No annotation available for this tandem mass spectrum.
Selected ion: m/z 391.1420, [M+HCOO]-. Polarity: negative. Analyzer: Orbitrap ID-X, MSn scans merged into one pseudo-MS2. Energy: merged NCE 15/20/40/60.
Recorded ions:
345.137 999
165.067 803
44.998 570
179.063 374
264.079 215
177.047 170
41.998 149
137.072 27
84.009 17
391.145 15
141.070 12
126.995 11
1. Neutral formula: C19H23ClN2O2
2. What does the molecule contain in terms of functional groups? amide, alcohol, benzene ring, aryl chloride
3. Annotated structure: C1CCCC1(C(=O)NCC(O)c1cccn1C)c1ccc(Cl)cc1
